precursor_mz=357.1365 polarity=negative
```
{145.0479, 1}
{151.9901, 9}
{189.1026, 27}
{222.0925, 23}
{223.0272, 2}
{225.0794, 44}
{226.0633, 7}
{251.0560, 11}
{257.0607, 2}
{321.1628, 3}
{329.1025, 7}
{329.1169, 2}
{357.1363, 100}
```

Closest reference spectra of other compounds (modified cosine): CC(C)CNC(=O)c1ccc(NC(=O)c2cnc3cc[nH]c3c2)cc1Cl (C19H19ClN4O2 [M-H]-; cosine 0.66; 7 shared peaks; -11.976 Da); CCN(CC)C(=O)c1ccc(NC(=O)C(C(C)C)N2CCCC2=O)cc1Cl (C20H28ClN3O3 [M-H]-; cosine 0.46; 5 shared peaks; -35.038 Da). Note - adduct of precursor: [M-H]-. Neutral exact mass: 358.1448. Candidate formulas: C14H24F2O8 (-0.4 ppm), C21H18N4O2 (+2.2 ppm), C20H23ClN2O2 (-2.9 ppm), C10H26N6O4S2 (-5.4 ppm), C11H22N10S2 (-9.1 ppm); 79 CHNOPSFCl formulas within 10 ppm. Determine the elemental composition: C20H23ClN2O2. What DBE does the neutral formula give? 10. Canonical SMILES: CCN(CC)C(=O)c1ccc(NC(=O)c2cccc(C)c2C)cc1Cl. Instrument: Bruker timsTOF Pro 2. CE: 40 eV. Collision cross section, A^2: 195.8.
